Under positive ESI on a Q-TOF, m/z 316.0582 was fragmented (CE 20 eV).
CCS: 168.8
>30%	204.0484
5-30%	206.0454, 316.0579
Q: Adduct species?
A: [M+H]+
Q: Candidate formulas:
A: C15H13N3OS2 (+2.9 ppm), C10H5F4N7O (+5.6 ppm), C14H9N3O6 (+5.7 ppm), C9H13ClF3N5S (-7.3 ppm), C11H13ClF3NO4 (+7.6 ppm); 73 CHNOPSFCl formulas within 10 ppm
Q: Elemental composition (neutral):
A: C15H13N3OS2
Q: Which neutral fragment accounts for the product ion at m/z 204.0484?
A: C4H4N2S
Q: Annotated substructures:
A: methoxy; thioether; benzene ring; thiazole
Q: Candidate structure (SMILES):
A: COc1ccc(-c2nc(CSc3cnccn3)cs2)cc1
